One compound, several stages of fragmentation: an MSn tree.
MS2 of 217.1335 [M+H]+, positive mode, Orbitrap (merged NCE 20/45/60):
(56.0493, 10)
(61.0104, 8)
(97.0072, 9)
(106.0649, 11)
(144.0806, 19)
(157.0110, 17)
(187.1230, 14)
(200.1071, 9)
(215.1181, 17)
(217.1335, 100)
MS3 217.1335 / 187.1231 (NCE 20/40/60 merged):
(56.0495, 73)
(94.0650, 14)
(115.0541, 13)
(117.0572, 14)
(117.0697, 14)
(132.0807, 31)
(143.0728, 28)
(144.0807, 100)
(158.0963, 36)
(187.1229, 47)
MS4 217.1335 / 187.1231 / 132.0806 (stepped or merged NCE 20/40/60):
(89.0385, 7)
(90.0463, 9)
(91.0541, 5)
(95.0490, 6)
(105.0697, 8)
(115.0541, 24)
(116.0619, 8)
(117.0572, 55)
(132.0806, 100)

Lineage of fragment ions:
C13H17N2O+, minus CH2O gives C12H15N2+, minus C3H5N gives C9H10N+
Empirical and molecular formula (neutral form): C13H16N2O
Putative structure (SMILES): C1CC2(CCN1)Cc1ccccc1NC2=O
